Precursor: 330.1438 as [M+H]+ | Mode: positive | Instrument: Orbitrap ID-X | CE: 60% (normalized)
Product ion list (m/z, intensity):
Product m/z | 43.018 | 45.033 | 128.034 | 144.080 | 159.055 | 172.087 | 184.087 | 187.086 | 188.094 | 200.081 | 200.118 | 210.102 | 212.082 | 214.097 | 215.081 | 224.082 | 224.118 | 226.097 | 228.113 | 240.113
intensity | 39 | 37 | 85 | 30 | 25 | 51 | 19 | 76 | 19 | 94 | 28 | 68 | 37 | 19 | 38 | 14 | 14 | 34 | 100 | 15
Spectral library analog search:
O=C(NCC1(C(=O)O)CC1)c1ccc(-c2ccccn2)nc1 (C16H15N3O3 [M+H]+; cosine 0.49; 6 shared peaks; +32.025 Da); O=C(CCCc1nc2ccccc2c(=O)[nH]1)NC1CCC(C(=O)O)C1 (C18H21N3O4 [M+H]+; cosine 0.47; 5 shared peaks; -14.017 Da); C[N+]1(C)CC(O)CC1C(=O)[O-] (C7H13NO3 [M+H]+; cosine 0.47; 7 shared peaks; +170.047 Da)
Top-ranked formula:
C17H19N3O4
Translate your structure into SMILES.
COCC(=O)N1CCCc2ccc(NC(=O)c3cc(C)on3)cc21
